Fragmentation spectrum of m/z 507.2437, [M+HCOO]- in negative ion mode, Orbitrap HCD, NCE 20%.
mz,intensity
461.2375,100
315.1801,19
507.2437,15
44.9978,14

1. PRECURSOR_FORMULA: C23H39O12-
2. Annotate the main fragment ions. 461.2375 C22H37O10-, 315.1801 C16H27O6-, 44.9978 CHO2-
3. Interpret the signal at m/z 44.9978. CHO2-
4. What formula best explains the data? C22H38O10
5. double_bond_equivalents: 4
6. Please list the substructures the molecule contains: alcohol; glycoside
7. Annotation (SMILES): C(OC1OC(COC2OC(C)C(O)C(O)C2O)C(O)C(O)C1O)C1CCC2CC1C2(C)C
